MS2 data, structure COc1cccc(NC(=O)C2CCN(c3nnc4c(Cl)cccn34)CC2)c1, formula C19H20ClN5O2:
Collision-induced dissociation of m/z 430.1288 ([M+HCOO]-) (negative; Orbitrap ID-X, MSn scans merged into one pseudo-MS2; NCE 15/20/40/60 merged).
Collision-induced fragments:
> 30 %: [107.0376, 122.0610, 167.0127, 261.0546, 384.1232]
5–30 %: [44.9977]
≤ 5 %: [127.0068, 134.0247, 152.0021, 204.1027, 225.0780]
